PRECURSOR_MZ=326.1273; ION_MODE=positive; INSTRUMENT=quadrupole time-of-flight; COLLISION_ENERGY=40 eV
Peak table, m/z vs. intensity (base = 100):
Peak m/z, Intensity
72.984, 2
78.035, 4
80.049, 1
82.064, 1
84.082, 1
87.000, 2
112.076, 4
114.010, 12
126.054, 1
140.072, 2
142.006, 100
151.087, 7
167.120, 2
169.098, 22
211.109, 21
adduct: [M+H]+
neutral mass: 325.1193
precursor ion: C15H21ClN3O3+
fragments: 169.098 C8H13N2O2+, 151.087 C8H11N2O+, 142.006 C6H5ClNO+, 114.010 C5H5ClN+, 112.076 C6H10NO+, 78.035 C5H4N+
formula: C15H20ClN3O3
rdbe: 7
groups: amide, piperidine, morpholine, aryl chloride
name: 1-[6-(4-chloro-1-methyl-1H-pyrrole-2-carbonyl)-octahydro-2H-pyrido[4,3-b][1,4]oxazin-4-yl]ethan-1-one
smiles: CC(=O)N1CCOC2CCN(C(=O)c3cc(Cl)cn3C)CC21
